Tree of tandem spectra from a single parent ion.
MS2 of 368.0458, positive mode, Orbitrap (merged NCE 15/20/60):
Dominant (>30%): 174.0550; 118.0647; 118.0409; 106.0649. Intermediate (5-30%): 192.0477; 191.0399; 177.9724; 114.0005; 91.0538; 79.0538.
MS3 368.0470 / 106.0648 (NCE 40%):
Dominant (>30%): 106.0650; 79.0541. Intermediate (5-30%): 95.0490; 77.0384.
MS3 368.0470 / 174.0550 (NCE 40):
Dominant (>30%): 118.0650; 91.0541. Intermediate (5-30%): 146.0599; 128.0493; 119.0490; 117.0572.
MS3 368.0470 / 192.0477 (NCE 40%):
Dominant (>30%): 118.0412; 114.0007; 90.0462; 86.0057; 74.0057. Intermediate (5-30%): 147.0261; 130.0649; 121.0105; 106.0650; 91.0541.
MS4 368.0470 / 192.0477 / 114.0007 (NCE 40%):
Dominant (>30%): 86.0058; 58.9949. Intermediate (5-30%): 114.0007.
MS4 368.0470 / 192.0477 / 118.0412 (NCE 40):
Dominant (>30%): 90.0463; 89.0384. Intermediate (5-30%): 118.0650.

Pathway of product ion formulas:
C15H15ClN3O4S+, minus C8H7ClN2O4S gives C7H8N+
C15H15ClN3O4S+, minus C5H7ClN2O2S gives C10H8NO2+
C15H15ClN3O4S+, minus C5H5ClN2O3 gives C10H10NOS+, minus C6H6 gives C4H4NOS+
C15H15ClN3O4S+, minus C5H5ClN2O3 gives C10H10NOS+, minus C2H4NS gives C8H6O+
Question: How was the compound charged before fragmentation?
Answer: [M+H]+
Question: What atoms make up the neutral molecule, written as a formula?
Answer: C15H14ClN3O4S
Question: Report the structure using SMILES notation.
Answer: NC(C(=O)NC1C(=O)N2C(C(=O)O)=C(Cl)CSC12)c1ccccc1
Question: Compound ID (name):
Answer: cefaclor
